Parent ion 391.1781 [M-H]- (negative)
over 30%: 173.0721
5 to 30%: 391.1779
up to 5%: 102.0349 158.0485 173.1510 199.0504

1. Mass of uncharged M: 392.1848
2. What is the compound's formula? C22H24N4O3
3. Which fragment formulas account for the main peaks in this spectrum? 173.0721 C10H9N2O-, 158.0485 C9H6N2O-
4. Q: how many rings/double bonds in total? 13
5. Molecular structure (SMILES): CCN(CC)C(=O)c1ccc(NC(=O)Cc2nn(C)c(=O)c3ccccc23)cc1
6. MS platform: Bruker timsTOF Pro 2
7. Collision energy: 20 eV
8. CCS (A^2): 206.6
